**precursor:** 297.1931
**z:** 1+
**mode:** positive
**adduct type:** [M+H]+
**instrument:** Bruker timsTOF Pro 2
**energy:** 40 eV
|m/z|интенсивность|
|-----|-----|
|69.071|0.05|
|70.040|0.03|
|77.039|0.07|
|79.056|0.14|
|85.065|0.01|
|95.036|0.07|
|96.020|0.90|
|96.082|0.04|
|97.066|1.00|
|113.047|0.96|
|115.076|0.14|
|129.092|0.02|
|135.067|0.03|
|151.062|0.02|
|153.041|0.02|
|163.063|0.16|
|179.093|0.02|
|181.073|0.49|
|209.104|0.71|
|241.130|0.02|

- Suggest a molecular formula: C14H24N4O3
- Connectivity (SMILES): COCCC1(NC(=O)c2ncn(C(C)(C)C)n2)CCOC1
